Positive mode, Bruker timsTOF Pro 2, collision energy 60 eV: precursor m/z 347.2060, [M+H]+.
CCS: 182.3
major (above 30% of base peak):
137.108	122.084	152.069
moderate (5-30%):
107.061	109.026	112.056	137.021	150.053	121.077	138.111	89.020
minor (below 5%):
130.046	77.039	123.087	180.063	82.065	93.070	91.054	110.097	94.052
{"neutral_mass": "346.1980", "precursor_ion": "C16H26F3N4O+", "fragments": "152.069 C6H9F3N+, 137.108 C8H13N2+, 122.084 C7H10N2+, 109.026 C4H4F3+, 107.061 C6H7N2+", "formula": "C16H25F3N4O", "rdbe": "5", "groups": "amide; tertiary amine; pyrrolidine; pyrazole; trifluoromethyl", "smiles": "CN1CC(C(=O)N(C)Cc2cc(C(C)(C)C)[nH]n2)C(C(F)(F)F)C1"}
